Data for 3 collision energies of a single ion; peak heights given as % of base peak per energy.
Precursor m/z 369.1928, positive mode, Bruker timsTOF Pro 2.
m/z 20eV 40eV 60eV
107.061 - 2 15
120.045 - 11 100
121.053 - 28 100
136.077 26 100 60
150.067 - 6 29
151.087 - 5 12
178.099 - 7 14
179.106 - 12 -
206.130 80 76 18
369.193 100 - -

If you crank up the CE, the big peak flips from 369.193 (C20H25N4O3+) to 120.045 (C7H6NO+).
adduct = [M+H]+
formula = C20H24N4O3
smiles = CCn1cnc2c(c1=O)CCN(C1CCN(c3ccccc3OC)C1=O)C2
